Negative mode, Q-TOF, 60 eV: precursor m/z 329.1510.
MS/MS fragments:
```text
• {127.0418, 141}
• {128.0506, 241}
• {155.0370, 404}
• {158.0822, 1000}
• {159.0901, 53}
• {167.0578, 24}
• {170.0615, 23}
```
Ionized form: [M-H]-. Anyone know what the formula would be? C18H22N2O4. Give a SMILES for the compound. Cn1cc(CC(=O)N(CC(=O)O)C2CCOCC2)c2ccccc21.
